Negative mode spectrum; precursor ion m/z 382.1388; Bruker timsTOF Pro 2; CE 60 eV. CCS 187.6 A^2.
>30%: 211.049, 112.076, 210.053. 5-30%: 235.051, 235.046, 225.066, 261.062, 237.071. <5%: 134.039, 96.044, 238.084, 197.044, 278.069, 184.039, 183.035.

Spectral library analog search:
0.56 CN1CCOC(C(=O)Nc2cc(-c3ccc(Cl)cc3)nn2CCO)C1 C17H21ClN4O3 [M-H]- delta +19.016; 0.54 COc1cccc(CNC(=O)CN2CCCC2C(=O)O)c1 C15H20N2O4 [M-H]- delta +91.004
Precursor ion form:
[M+HCOO]-
Formulas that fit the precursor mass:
C17H18F3N3O (+1.2 ppm), C13H20N7O2P (-3.0 ppm), C13H25FN3O2PS (+5.0 ppm); 51 CHNOPSFCl formulas within 10 ppm
Give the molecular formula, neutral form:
C17H18F3N3O
Molecular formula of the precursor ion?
C18H19F3N3O3-
Molecular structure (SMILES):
CNC(=O)C1(C)CCN(c2ccnc3cc(C(F)(F)F)ccc23)C1
